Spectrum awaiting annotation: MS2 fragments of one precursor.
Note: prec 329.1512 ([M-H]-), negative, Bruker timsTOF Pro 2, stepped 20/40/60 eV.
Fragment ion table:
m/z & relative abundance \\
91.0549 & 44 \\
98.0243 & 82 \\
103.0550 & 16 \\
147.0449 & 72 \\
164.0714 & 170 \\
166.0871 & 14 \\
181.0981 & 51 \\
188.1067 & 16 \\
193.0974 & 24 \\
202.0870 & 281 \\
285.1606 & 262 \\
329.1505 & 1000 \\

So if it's [M-H]-, the molecule itself is 329.1512 + 1.0073 = 330.1585 Da.
Got 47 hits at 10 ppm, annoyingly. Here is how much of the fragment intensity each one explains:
C18H22N2O4 +1.6 ppm, 98%
C12H23N6O3P +4.7 ppm, 75%
C11H19FN8O3 +6.2 ppm, 75%
Formula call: C18H22N2O4 | +1.6 ppm | RDBE 9
Key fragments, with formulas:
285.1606 C17H21N2O2-, loss of carbon dioxide (CO2)
202.0870 C12H12NO2-, loss of C6H9NO2
164.0714 C9H10NO2-, loss of C9H11NO2
147.0449 C9H7O2-, loss of C9H14N2O2
98.0243 C4H4NO2-, loss of C14H17NO2
Annotation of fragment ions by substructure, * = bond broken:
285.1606 *C(Cc1ccccc1)NC(=O)C1CC(=O)N(CC2CC2)C1
164.0714 *NC(Cc1ccccc1)C(=O)O
147.0449 *C(Cc1ccccc1)C(=O)O
The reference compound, OC(=O)C(Cc1ccccc1)NC(=O)C1CC(=O)N(CC2CC2)C1, has the formula C18H22N2O4.
